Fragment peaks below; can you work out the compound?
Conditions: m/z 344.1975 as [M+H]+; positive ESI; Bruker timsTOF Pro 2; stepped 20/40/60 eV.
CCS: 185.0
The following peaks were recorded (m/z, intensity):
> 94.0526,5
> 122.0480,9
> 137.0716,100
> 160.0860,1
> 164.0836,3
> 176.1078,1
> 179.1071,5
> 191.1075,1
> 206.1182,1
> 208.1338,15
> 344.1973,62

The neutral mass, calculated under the [M+H]+ assumption, is 344.1975 - 1.0073 = 343.1902 Da.
Q: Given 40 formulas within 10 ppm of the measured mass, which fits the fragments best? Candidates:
C16H26FN3O4 -1.5 ppm, 99%
C19H25N3O3 +1.8 ppm, 99%
C14H26ClN7O +4.3 ppm, 99%
Parsimony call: C19H25N3O3 (+1.8 ppm, RDBE 9) beats C16H26FN3O4, which covers the fragments equally but needs more heteroatom kinds.
Peak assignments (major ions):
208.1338 C12H18NO2+, loss of C7H8N2O
179.1071 C11H15O2+, loss of C8H11N3O
164.0836 C8H10N3O+, loss of C11H16O2
137.0716 C7H9N2O+, loss of C12H17NO2
122.0480 C6H6N2O+, loss of C13H20NO2
94.0526 C5H6N2+, loss of C14H20NO3
Which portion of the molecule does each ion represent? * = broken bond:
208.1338 *N1CCc2cc(OC)c(OC)cc2CC1
137.0716 *C(=O)c1cc(C(C)C)[nH]n1
Everything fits COc1cc2c(cc1OC)CCN(C(=O)c1cc(C(C)C)[nH]n1)CC2, a C19H25N3O3 molecule.
